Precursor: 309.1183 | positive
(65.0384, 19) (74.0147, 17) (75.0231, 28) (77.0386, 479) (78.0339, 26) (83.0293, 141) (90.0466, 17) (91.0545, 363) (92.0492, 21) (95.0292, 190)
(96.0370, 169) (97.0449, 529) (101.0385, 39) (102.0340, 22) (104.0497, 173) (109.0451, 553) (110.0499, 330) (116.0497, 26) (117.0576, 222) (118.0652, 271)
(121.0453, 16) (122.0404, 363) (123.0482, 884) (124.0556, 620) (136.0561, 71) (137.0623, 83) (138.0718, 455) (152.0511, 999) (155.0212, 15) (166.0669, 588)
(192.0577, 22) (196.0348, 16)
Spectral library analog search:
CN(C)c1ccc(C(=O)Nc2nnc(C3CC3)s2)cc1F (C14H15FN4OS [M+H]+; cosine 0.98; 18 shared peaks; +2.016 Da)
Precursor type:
[M+H]+
Neutral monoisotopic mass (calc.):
308.1107
Which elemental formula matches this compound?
C14H17FN4OS
Ring/double-bond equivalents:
8
Compound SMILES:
C(C)(C)c1nnc(NC(=O)c2ccc(N(C)C)c(F)c2)s1
Which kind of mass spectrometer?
Bruker timsTOF Pro 2
CE:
60 eV
CCS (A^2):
173.2
